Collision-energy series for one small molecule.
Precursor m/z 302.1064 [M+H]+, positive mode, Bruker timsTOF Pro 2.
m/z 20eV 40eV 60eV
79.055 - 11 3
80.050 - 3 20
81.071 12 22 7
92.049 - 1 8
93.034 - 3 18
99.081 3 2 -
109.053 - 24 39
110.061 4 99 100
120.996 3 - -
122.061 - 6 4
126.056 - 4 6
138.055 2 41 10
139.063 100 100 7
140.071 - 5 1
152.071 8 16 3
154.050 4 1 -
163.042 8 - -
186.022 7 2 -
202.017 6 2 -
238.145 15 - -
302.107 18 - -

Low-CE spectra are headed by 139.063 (C7H9NO2+); high-CE spectra are headed by 110.061 (C6H8NO+).
Fragments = 139.063 C7H9NO2+, 138.055 C7H8NO2+, 110.061 C6H8NO+, 109.053 C6H7NO+, 93.034 C6H5O+, 81.071 C6H9+, 80.050 C5H6N+, 79.055 C6H7+
Formula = C13H19NO5S
Smiles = COc1cc(O)cc(NS(=O)(=O)CC2CCCCO2)c1
